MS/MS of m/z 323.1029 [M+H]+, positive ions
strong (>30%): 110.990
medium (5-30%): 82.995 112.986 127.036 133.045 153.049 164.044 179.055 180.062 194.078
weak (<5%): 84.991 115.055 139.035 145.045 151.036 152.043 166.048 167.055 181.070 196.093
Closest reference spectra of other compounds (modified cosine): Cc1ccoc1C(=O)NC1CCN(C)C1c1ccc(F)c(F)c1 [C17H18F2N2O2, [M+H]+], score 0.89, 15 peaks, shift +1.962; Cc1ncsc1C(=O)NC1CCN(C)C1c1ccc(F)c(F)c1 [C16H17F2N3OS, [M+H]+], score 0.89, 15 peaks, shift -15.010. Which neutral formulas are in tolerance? C16H16F2N2OS (+1.5 ppm), C10H18N4O6S (+2.9 ppm), C7H17ClF2N6O4 (-3.6 ppm), C10H18F4N2O3S (-5.6 ppm), C13H20FO6P (-7.9 ppm); 72 CHNOPSFCl formulas within 10 ppm. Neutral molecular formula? C16H16F2N2OS. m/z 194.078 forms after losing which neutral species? C5H7NOS. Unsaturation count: 9. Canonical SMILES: CN1CCC(NC(=O)c2ccsc2)C1c1ccc(F)c(F)c1. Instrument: Bruker timsTOF Pro 2. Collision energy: 60 eV. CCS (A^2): 175.2.
